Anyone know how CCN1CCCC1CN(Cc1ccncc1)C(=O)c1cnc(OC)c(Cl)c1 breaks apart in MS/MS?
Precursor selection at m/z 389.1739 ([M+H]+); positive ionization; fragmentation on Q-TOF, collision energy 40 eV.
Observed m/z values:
84.081(17), 98.097(6), 107.061(11), 110.097(3), 112.113(100), 142.006(4), 170.001(83), 277.062(4), 278.070(15), 332.117(2), 389.175(3)
